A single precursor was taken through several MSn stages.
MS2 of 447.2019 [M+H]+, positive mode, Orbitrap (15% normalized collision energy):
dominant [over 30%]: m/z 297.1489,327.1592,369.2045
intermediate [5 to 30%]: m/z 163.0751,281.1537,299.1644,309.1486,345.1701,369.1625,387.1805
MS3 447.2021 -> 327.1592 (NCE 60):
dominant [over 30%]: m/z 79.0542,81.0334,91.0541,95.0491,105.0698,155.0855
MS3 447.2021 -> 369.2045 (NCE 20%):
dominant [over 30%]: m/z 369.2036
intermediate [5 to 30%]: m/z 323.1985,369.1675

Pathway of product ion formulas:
C24H31O8+ -(C4H8O4)-> C20H23O4+
C24H31O8+ -(CH2O4)-> C23H29O4+
Which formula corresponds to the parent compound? C24H30O8
Molecule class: Dicarboxylic acids and derivatives
Putative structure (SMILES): O1CC12CCCC1C3(CC(c4ccoc4)OC3OC(C)=O)C(C)CC(=O)C12COC(C)=O
Name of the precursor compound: Gnaphalidin
In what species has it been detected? Teucrium gnaphalodes
